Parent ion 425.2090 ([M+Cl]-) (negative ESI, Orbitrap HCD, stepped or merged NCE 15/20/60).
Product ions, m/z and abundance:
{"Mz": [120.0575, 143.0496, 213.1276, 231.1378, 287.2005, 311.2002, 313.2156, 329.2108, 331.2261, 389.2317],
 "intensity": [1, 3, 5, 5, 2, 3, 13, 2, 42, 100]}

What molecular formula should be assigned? C23H34O5. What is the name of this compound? Treprostinil. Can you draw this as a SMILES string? C1(O)CC2Cc3c(cccc3OCC(=O)O)CC2C1CCC(O)CCCCC.
